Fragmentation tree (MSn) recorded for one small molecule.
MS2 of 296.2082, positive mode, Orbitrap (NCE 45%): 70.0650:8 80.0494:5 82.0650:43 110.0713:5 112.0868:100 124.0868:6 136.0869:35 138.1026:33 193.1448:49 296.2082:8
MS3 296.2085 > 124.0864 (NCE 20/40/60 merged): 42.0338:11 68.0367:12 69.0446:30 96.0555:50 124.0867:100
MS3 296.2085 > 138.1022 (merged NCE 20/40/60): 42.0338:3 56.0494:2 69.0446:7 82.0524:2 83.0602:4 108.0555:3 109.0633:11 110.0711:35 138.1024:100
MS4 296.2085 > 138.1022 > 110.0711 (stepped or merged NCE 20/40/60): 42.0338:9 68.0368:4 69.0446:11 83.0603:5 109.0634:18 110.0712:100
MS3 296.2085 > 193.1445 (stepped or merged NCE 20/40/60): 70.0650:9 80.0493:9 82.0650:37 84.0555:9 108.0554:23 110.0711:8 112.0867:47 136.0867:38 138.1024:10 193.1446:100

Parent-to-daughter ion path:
C14H26N5O2+ -(C8H16N2O2)-> C6H10N3+
C14H26N5O2+ -(C7H14N2O2)-> C7H12N3+ -(C2H4)-> C5H8N3+
C14H26N5O2+ -(C4H9NO2)-> C10H17N4+
Question: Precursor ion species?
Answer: [M+H]+
Question: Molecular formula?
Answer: C14H25N5O2
Question: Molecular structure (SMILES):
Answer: CCn1ccnc1N1CCN(CC(=O)NCCOC)CC1
